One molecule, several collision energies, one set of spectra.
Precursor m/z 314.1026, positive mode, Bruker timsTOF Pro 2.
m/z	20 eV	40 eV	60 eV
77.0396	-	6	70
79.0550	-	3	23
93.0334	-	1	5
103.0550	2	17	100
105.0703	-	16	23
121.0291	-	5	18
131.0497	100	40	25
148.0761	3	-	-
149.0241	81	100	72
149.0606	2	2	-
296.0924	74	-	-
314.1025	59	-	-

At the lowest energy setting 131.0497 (C9H7O+) is the base peak; at the highest, 103.0550 (C8H7+) is.
{"adduct": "[M+H]+", "fragments": "296.0924 C17H14NO4+; 149.0241 C8H5O3+; 131.0497 C9H7O+; 121.0291 C7H5O2+; 105.0703 C8H9+; 103.0550 C8H7+; 79.0550 C6H7+; 77.0396 C6H5+", "formula": "C17H15NO5", "smiles": "O=C(O)c1ccc(CCNC(=O)c2cccc3c2OCO3)cc1"}
